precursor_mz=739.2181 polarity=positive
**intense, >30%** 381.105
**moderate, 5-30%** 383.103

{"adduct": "[2M+Na]+", "neutral_mass": "358.1151", "formula": "C19H19FN2O2S", "instrument": "Bruker timsTOF Pro 2", "collision_energy": "20/40/60 eV combined", "ccs": "267.3"}
